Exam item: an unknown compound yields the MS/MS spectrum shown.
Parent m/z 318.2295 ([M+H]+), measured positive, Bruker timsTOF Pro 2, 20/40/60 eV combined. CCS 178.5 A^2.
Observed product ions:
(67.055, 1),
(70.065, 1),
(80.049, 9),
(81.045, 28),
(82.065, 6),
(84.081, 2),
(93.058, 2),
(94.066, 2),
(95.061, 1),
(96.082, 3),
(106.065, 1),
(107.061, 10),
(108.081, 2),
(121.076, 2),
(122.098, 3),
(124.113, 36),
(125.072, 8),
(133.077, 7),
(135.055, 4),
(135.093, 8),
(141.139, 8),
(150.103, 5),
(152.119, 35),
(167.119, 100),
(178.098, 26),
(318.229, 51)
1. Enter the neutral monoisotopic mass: 317.2216
2. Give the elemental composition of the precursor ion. C17H28N5O+
3. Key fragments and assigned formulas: 178.098 C9H12N3O+; 167.119 C9H15N2O+; 152.119 C8H14N3+; 141.139 C8H17N2+; 124.113 C8H14N+; 107.061 C6H7N2+; 81.045 C4H5N2+; 80.049 C5H6N+
4. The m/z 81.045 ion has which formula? C4H5N2+
5. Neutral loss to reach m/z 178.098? C8H16N2
6. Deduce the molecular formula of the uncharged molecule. C17H27N5O
7. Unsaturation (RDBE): 7
8. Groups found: tertiary amine; urea; piperidine; pyrazole
9. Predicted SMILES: C=CCN1CCC(NC(=O)N2CCCCC2c2cn[nH]c2)CC1
